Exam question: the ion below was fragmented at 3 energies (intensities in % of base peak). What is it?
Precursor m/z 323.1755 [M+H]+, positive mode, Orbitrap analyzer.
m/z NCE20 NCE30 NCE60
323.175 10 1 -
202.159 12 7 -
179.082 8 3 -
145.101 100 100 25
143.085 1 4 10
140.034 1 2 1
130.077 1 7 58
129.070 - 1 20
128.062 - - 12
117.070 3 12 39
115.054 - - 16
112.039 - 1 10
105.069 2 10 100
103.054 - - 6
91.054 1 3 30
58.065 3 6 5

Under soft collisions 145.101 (C11H13+) leads; under hard collisions 105.069 (C8H9+) leads.
{"formula": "C20H22N2O2", "smiles": "Cc1ccccc1C1CC(N(C(=O)c2ncccc2O)C2CC2)C1", "name": "N-cyclopropyl-3-hydroxy-N-[3-(2-methylphenyl)cyclobutyl]pyridine-2-carboxamide"}
